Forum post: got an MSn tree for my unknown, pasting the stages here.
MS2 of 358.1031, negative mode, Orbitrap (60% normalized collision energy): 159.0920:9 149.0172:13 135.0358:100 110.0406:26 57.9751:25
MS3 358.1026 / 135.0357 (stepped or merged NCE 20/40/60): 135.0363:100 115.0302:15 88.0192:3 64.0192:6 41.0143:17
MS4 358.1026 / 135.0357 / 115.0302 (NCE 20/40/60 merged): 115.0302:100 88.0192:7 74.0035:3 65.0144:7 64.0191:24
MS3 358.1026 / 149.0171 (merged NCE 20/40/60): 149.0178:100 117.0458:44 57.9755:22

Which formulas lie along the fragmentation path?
C18H17FN3O2S-, minus C11H12FNO2 gives C7H5N2S-
What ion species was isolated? [M+HCOO]-
Proposed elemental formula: C17H16FN3S
Putative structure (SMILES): Fc1ccccc1NC(=S)NCCc1c[nH]c2ccccc12
Substance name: 1-(2-fluorophenyl)-3-[2-(1H-indol-3-yl)ethyl]thiourea
